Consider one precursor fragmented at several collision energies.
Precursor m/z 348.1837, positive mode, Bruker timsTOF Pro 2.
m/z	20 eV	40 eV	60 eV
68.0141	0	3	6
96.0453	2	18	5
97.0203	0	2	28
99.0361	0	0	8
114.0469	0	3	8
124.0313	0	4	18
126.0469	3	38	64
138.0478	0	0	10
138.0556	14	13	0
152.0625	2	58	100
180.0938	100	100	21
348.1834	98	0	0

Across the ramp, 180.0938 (C9H11FN3+) is the base peak at the low end and 152.0625 (C7H7FN3+) at the high end.
What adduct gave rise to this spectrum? [M+H]+. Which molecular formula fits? C17H22FN5O2. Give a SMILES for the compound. CCc1noc(C)c1C(=O)N(C)C1CCCN(c2ncc(F)cn2)C1. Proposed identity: 3-ethyl-N-[1-(5-fluoropyrimidin-2-yl)piperidin-3-yl]-N,5-dimethyl-1,2-oxazole-4-carboxamide.
